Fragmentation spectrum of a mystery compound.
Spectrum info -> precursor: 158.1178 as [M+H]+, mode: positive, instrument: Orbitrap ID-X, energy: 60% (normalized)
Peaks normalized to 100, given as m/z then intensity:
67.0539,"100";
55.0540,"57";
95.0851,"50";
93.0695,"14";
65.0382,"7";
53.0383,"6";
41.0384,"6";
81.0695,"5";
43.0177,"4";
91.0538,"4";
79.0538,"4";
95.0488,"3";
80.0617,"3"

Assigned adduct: [M+H]+. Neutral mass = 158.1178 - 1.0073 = 157.1105 Da.
C8H15NO2 is the only composition matching at 5 ppm (delta +1.6 ppm, RDBE 2).
Assigned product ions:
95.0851 C7H11+, loss of CH5NO2
93.0695 C7H9+, loss of CH7NO2
67.0539 C5H7+, loss of C3H9NO2
65.0382 C5H5+, loss of C3H11NO2
55.0540 C4H7+, loss of C4H9NO2
53.0383 C4H5+, loss of C4H11NO2
41.0384 C3H5+, loss of C5H11NO2
Parts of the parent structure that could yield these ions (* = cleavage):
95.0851 *CC1CCC(*)CC1
93.0695 *CC1CCC(*)CC1
Identified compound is tranexamic acid; C8H15NO2; NCC1CCC(C(=O)O)CC1
Q: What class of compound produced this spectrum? Organic acids and derivatives > Carboxylic acids and derivatives > Amino acids, peptides, and analogues
